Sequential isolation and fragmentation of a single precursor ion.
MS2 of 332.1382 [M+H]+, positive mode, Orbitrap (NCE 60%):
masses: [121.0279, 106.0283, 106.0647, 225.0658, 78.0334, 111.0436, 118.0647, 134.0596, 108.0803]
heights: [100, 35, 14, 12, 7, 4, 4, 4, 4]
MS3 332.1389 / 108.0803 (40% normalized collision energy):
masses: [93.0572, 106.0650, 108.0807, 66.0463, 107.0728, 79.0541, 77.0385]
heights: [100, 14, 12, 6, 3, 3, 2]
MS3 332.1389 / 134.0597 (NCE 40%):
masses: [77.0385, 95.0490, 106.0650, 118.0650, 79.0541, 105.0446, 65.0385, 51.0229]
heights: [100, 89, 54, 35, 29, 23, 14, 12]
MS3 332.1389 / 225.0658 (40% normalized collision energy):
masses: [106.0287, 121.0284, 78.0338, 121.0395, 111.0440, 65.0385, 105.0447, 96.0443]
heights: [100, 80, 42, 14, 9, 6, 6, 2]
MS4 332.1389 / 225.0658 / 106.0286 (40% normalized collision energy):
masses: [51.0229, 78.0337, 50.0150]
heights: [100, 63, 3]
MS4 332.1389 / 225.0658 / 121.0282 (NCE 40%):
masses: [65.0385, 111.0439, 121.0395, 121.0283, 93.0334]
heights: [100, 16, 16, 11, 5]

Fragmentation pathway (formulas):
C20H18N3O2+, minus C13H8N2O2 gives C7H10N+
C20H18N3O2+, minus C12H10N2O gives C8H8NO+
C20H18N3O2+, minus C7H9N gives C13H9N2O2+, minus C7H5NO gives C6H4NO+
Formula	C20H17N3O2
Smiles	CN(C(=O)c1ccc(NC(=O)c2ccncc2)cc1)c1ccccc1
